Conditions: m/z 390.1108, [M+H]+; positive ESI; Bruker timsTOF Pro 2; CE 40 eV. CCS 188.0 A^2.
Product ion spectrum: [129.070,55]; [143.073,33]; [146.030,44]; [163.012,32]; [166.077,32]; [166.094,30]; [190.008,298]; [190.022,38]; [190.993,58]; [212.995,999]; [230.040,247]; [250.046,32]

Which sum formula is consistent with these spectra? C16H18F3N3O3S. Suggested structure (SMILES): CC1CN(S(=O)(=O)c2cn(C)nc2C(F)(F)F)C(c2ccccc2)CO1.
